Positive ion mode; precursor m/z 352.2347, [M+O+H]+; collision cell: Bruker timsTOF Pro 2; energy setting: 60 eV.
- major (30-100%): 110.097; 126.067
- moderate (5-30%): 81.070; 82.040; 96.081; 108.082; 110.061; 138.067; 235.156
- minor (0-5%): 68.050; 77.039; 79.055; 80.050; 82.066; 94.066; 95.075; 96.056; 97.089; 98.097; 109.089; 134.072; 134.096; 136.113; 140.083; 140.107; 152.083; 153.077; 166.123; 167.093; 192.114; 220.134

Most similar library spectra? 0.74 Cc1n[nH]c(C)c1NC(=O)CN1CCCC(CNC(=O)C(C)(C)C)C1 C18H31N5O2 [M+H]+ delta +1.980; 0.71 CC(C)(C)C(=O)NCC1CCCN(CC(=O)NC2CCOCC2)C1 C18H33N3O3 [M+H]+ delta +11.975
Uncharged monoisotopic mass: 335.2321
Which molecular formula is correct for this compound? C17H29N5O2
Moieties: methoxy, tertiary amine, pyrrolidine
Proposed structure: C1CC(OC)CN1C1CCCC1N(C)Cc1nnc2n1CCOC2
